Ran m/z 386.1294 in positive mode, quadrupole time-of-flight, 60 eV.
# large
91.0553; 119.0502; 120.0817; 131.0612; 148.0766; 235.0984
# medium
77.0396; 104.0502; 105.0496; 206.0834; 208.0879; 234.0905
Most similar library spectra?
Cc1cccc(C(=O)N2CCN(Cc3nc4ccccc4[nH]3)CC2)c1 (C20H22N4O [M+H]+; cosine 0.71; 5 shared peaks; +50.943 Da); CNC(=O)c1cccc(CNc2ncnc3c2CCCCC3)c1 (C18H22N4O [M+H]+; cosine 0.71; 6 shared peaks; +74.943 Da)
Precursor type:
[M+H]+
What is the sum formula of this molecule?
C18H19N5O3S
Major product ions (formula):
148.0766 C9H10NO+; 119.0502 C8H7O+; 91.0553 C7H7+
Groups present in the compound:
amide; sulfone; benzene ring; pyridine
Structure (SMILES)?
CCn1c(-c2ccccn2)nnc1S(=O)(=O)Cc1cccc(C(=O)NC)c1
